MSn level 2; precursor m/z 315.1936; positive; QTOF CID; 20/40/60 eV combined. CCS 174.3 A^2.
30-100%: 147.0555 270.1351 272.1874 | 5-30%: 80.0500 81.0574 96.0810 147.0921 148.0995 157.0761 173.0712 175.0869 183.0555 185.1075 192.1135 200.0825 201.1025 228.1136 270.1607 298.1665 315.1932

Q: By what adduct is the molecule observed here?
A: [M+H]+
Q: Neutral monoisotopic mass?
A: 314.1855
Q: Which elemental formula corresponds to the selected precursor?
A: C16H23N6O+
Q: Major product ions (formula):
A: 298.1665 C16H20N5O+; 272.1874 C15H22N5+; 270.1351 C14H16N5O+; 175.0869 C10H11N2O+; 173.0712 C10H9N2O+; 148.0995 C9H12N2+; 147.0921 C9H11N2+; 147.0555 C8H7N2O+
Q: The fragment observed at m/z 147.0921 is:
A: C9H11N2+
Q: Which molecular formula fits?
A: C16H22N6O
Q: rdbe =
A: 9
Q: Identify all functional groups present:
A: aniline nitrogen; urea; benzene ring
Q: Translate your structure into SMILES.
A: CC(C)n1cc(CNc2ccc3c(c2)N(C(N)=O)CCC3)nn1
Q: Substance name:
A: 7-({[1-(propan-2-yl)-1H-1,2,3-triazol-4-yl]methyl}amino)-1,2,3,4-tetrahydroquinoline-1-carboxamide
